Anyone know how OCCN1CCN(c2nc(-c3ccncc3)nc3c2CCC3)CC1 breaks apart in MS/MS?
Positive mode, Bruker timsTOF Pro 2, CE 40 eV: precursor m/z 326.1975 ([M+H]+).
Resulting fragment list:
m/z (Th)	Abundance	Ion
79.0546	5	C6H7+
163.1240	5
175.1234	12
192.1500	3
196.0873	10	C12H10N3+
198.1030	6	C12H12N3+
212.1095	4
225.1135	16	C13H13N4+
239.1296	100	C14H15N4+
265.1447	10	C16H17N4+
267.1544	4
326.1980	58	C18H24N5O+
CCS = 183.3
